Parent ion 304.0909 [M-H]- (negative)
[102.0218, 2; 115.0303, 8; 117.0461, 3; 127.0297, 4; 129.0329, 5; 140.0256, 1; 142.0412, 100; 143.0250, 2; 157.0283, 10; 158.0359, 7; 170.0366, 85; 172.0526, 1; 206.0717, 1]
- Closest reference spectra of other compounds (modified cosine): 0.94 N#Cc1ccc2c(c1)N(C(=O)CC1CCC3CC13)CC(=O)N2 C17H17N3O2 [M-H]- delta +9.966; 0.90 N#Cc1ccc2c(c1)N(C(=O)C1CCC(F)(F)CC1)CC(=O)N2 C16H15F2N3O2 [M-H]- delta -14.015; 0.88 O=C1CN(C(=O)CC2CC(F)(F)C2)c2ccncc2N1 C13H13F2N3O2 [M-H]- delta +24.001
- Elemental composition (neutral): C15H13F2N3O2
- Main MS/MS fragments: 158.0359 C8H4N3O-; 142.0412 C8H4N3-; 127.0297 C8H3N2-; 117.0461 C7H5N2-; 115.0303 C7H3N2-
- Neutral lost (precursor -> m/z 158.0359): C7H8F2O
- Deduced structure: N#Cc1ccc2c(c1)N(C(=O)CC1CC(F)(F)C1)CC(=O)N2
- Instrument: Bruker timsTOF Pro 2
- Energy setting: 60 eV
- Collision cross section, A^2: 167.5
